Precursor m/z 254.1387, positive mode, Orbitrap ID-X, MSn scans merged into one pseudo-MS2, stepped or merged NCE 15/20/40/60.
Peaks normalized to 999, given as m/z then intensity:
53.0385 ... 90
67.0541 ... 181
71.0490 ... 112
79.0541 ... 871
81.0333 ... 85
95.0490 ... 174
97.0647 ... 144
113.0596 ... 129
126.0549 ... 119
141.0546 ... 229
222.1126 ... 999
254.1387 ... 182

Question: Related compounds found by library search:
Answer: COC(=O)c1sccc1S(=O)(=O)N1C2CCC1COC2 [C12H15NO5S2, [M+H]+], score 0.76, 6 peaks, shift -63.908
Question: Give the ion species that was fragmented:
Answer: [M+H]+
Question: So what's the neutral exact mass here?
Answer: 253.1314
Question: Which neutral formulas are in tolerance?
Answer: C13H19NO4 (+0.1 ppm), C11H21F2NOS (+0.9 ppm), C8H20ClN5O2 (+3.4 ppm), C7H20N5O3P (+4.1 ppm), C10H20FNO5 (-4.5 ppm)
Question: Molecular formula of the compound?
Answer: C13H19NO4
Question: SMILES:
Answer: COC(=O)C1CCC1C(=O)NC1CC2CCC1O2
